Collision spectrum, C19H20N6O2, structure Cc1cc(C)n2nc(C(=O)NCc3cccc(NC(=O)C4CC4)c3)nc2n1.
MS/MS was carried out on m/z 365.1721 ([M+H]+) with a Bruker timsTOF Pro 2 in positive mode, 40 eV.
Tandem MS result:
79.055 6
91.055 14
105.070 6
106.065 100
117.057 8
118.066 11
119.086 6
128.061 5
129.070 22
130.067 12
131.073 44
131.086 10
132.045 71
132.081 41
146.060 92
146.097 59
156.081 13
159.068 11
174.092 93
175.061 7
